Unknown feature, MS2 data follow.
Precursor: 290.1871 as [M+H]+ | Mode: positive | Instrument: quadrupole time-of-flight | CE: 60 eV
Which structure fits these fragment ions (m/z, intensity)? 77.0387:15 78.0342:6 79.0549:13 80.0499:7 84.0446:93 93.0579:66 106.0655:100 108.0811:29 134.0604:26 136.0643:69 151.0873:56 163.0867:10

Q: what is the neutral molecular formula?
C16H23N3O2
Elucidated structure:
CCc1cncc(C(=O)NC2CC(=O)N(C(C)(C)C)C2)c1
